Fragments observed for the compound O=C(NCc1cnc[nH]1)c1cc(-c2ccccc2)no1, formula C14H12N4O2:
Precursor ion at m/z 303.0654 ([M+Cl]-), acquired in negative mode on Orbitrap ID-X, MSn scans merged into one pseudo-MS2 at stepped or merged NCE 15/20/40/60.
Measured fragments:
41.0031 11 C2HO-
41.9983 100 CNO-
187.0512 46 C10H7N2O2-
267.0889 75 C14H11N4O2-
303.0675 15
